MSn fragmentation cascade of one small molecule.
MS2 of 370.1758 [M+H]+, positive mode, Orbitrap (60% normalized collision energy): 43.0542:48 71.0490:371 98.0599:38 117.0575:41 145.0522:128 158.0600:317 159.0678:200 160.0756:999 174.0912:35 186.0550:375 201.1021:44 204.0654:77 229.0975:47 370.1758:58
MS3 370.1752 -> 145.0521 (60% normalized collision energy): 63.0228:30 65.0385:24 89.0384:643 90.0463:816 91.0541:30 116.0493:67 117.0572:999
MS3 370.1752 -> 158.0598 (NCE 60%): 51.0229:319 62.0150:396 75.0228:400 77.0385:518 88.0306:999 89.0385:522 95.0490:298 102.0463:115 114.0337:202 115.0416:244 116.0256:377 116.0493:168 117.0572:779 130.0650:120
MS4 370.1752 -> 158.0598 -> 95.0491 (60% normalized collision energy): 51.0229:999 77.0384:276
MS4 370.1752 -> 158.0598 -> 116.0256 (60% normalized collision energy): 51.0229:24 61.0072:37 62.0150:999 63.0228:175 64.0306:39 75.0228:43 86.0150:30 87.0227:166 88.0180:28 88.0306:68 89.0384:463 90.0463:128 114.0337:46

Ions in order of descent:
C20H24N3O4+ -(C11H17N2O3)-> C9H7NO+
C20H24N3O4+ -(C10H16N2O3)-> C10H8NO+ -(C4HN)-> C6H7O+
C20H24N3O4+ -(C10H16N2O3)-> C10H8NO+ -(C2H4N)-> C8H4O+
Formula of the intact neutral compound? C20H23N3O4
Translate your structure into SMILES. COc1ccc2nccc(C(=O)N3CCN(C(=O)C4CCCO4)CC3)c2c1
